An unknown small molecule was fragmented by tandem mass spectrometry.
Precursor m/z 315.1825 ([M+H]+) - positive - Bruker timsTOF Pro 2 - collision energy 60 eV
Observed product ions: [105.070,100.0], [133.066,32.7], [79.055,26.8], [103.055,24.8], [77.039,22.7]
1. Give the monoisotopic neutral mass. 314.1743
2. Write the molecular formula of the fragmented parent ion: C17H23N4O2+
3. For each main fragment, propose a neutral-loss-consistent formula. 133.066 C9H9O+; 105.070 C8H9+; 103.055 C8H7+; 77.039 C6H5+
4. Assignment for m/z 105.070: C8H9+
5. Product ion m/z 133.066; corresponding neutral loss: C8H14N4O
6. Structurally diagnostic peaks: 77.039 = phenyl
7. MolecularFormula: C17H22N4O2
8. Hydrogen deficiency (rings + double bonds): 9
9. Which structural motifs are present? amide; methoxy; benzene ring; pyrrolidine
10. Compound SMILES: COC1CC(c2nncn2C)N(C(=O)c2ccc(C)cc2C)C1
11. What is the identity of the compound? 3-[(2S,4R)-1-(2,4-dimethylbenzoyl)-4-methoxypyrrolidin-2-yl]-4-methyl-4H-1,2,4-triazole
